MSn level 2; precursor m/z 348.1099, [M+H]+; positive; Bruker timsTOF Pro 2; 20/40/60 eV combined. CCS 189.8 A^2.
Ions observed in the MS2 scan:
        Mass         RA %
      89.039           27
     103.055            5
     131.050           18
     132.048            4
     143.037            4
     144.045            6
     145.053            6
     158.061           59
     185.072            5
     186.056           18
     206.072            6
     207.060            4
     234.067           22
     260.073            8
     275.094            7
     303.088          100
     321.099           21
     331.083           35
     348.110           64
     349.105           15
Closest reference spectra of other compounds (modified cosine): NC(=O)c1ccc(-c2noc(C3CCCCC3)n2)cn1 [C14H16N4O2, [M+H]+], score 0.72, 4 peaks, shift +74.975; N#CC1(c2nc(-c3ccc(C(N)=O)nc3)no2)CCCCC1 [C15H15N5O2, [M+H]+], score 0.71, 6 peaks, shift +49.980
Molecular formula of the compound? C18H13N5O3
Fragmentation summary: 331.083 C18H11N4O3+, 303.088 C17H11N4O2+, 275.094 C16H11N4O+, 158.061 C10H8NO+, 145.053 C7H5N4+, 144.045 C9H6NO+, 143.037 C7H3N4+
Which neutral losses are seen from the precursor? H3N (ammonia) to 331.083; CH3NO (formamide (or NH3 + CO)) to 303.088
Identify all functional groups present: amide; benzene ring; pyridine
Enter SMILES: Cn1c(-c2nc(-c3ccc(C(N)=O)nc3)no2)cc2ccccc2c1=O
